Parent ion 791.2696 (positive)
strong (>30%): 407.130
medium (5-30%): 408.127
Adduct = [2M+Na]+
Neutral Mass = 384.1398
Formula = C20H18F2N4O2
Instrument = Bruker timsTOF Pro 2
Collision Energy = 40 eV
Ccs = 261.9
